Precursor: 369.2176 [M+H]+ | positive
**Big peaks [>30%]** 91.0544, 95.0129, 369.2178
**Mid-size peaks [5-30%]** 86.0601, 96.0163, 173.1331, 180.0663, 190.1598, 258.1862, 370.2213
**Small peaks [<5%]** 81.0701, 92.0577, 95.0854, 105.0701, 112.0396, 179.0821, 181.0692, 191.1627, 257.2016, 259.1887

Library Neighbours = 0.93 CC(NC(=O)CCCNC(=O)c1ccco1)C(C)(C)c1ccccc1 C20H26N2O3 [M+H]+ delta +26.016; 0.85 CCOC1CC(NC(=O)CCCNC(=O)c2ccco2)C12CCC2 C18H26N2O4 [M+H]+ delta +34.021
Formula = C22H28N2O3
Precursor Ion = C22H29N2O3+
Smiles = O=C(CCCNC(=O)c1ccco1)NCC1(c2ccccc2)CCCCC1
Instrument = Bruker timsTOF Pro 2
Collision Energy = stepped 20/40/60 eV
Ccs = 194.1
